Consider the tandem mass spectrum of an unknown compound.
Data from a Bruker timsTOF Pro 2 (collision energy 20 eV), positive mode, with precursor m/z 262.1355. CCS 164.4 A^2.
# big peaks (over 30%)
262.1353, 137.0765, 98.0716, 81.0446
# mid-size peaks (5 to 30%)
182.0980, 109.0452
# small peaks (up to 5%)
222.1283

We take [M+H]+, so the intact neutral weighs 262.1355 - 1.0073 = 261.1282 Da.
Elemental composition C14H16FN3O (+1.9 ppm, RDBE 8), picked from 12 formulas within 10 ppm.
Candidate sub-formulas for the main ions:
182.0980 C10H13FNO+, loss of C4H4N2
137.0765 C9H10F+, loss of C5H7N3O
109.0452 C7H6F+, loss of C7H11N3O; fluorobenzyl
98.0716 C4H8N3+, loss of C10H9FO
81.0446 C4H5N2+, loss of C10H12FNO
Each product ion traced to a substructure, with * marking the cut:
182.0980 *NC(=O)C(CC)c1ccc(F)cc1
137.0765 *C(CC)c1ccc(F)cc1
109.0452 *C(*)c1ccc(F)cc1
98.0716 *NCc1ncc[nH]1
Our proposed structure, CCC(C(=O)NCc1ncc[nH]1)c1ccc(F)cc1, matches the formula C14H16FN3O.
